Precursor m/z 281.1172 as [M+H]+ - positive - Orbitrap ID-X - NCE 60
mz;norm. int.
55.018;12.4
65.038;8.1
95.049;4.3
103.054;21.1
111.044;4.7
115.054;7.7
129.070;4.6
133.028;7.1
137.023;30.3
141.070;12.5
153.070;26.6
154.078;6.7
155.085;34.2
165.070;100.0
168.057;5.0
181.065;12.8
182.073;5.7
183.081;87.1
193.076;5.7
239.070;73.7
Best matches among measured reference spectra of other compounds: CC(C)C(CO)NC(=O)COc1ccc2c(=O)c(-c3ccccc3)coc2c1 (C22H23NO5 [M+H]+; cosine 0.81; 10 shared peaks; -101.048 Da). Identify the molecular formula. C18H16O3. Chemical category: Isoflav-2-enes. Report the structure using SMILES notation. c1cc(OC(C)C)cc2occ(-c3ccccc3)c(=O)c12. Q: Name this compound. ipriflavone.
